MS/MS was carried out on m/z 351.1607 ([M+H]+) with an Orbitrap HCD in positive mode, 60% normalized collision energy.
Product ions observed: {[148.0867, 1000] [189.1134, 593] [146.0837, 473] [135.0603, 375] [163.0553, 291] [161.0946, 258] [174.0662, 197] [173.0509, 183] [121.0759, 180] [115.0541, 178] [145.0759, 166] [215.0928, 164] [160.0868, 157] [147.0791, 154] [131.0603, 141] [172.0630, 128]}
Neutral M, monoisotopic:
350.1543
Parent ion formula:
C20H20FN4O+
Can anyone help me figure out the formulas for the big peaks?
215.0928 C11H11N4O+, 189.1134 C10H13N4+, 163.0553 C10H8FO+, 160.0868 C9H10N3+, 145.0759 C9H9N2+, 135.0603 C9H8F+, 121.0759 C7H9N2+, 115.0541 C9H7+
m/z 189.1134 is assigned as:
C10H13N4+
Loss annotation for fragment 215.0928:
C9H9F
Composition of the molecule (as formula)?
C20H19FN4O
Q: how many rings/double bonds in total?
13
Contained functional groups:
amide, benzene ring, pyridine, pyrazole, aryl fluoride
SMILES:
Cc1cc(C)n(-c2ccc(NC(=O)C3CC3c3ccc(F)cc3)cn2)n1
